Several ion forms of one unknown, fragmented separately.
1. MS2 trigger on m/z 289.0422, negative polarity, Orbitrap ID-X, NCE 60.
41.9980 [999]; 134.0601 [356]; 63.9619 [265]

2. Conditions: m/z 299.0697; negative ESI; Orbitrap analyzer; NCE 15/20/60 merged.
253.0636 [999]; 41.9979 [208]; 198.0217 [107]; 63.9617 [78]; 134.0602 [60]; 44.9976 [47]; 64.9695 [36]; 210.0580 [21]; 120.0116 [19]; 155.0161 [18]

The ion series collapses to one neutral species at 254.0728 from 289.0422 as [M+Cl]-; 254.0715 from 299.0697 as [M+HCOO]-.
From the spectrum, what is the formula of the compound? C11H14N2O3S
Key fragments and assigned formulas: from the [M+HCOO]- precursor, 253.0636 C11H13N2O3S-; 198.0217 C8H8NO3S-; 134.0602 C8H8NO-; 63.9617 O2S-; 41.9979 CNO-
Give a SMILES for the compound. Cc1ccc(S(=O)(=O)NC2CC2)cc1C(N)=O
